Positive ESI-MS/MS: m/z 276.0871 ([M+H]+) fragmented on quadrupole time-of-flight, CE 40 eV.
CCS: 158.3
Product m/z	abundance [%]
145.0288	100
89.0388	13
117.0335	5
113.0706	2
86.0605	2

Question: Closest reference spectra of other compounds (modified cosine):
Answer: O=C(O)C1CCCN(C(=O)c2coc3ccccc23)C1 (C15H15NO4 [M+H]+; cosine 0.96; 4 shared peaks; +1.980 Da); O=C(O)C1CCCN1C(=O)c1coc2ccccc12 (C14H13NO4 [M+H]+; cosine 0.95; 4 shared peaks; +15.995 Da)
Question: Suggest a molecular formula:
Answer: C14H13NO5
Question: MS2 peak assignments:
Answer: 145.0288 C9H5O2+, 117.0335 C8H5O+, 89.0388 C7H5+
Question: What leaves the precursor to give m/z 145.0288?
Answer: C5H9NO3
Question: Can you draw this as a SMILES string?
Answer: O=C(O)C1COCCN1C(=O)c1coc2ccccc12
